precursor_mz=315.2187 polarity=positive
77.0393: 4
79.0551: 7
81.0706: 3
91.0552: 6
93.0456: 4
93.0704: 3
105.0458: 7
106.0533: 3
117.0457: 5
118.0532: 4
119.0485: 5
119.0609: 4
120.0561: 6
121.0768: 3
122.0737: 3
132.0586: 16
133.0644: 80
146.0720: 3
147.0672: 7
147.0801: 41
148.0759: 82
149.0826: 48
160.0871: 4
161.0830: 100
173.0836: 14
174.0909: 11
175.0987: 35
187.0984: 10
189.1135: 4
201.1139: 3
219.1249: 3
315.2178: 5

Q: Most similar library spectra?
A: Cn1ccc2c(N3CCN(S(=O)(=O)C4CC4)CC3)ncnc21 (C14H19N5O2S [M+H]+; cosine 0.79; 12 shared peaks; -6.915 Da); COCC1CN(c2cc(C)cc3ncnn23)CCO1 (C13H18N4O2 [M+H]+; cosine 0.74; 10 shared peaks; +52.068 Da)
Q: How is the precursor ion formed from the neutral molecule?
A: [M+H]+
Q: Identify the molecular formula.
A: C18H26N4O
Q: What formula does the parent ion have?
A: C18H27N4O+
Q: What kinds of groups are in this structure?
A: alcohol, pyridine, pyrrolidine, pyrazole
Q: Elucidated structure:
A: Cn1ncc2c(N3CCCC3C3CCCCC3(C)O)ccnc21
Q: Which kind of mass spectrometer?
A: Bruker timsTOF Pro 2
Q: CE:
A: 60 eV
Q: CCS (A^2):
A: 175.4
